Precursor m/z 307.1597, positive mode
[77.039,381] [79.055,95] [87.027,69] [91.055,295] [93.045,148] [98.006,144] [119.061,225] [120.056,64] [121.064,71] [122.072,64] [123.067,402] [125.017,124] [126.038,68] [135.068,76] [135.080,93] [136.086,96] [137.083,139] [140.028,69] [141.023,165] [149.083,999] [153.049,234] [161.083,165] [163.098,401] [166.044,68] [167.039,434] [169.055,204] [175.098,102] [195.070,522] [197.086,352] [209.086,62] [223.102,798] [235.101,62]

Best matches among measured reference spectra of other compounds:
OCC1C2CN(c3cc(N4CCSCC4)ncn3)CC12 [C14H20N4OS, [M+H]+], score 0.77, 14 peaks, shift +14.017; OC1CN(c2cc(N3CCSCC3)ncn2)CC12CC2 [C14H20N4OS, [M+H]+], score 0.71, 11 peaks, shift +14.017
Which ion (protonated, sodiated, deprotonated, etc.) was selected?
[M+H]+
Possible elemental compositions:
C15H28ClO2P (+2.9 ppm), C15H22N4OS (+3.2 ppm), C10H22F4N4S (+7.5 ppm), C12H26N4OS2 (-7.8 ppm), C17H23ClN2O (+8.3 ppm); 26 CHNOPSFCl formulas within 10 ppm
What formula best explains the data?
C15H22N4OS
Determine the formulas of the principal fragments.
223.102 C10H15N4S+; 195.070 C8H11N4S+; 167.039 C6H7N4S+; 149.083 C7H9N4+; 123.067 C5H7N4+
Substructure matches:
thioether; pyrimidine
Proposed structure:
c1nc(NC2CC3OCCCC23)cc(N2CCSCC2)n1
MS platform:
Bruker timsTOF Pro 2
Energy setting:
60 eV
